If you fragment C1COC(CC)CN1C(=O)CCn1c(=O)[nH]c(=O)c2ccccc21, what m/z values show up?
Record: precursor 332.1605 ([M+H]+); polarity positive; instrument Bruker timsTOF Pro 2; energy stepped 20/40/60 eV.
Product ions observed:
[77.039, 3%] / [105.033, 2%] / [116.108, 8%] / [132.045, 51%] / [146.024, 4%] / [163.051, 13%] / [170.118, 4%] / [175.051, 25%] / [217.061, 100%] / [332.161, 17%]
